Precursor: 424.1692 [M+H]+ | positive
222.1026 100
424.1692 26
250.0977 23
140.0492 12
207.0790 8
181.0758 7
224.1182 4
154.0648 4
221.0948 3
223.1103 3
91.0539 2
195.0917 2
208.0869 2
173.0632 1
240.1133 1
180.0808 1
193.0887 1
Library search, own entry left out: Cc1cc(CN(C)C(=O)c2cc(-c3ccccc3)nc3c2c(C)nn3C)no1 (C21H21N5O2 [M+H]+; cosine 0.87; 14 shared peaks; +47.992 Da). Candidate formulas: C21H19F2N7O (0.0 ppm), C16H30F4NO3PS (-0.2 ppm), C21H27F2N3S2 (+1.1 ppm), C14H25F4N3O7 (-2.2 ppm), C16H28ClFN5O3P (+4.0 ppm); 82 CHNOPSFCl formulas within 5 ppm. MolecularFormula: C21H19F2N7O. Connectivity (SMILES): Cc1nn(C)c2nc(-c3ccccc3)cc(C(=O)N3CCn4c(nnc4C(F)F)C3)c12. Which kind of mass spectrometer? Orbitrap ID-X. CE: merged NCE 20/45/60.
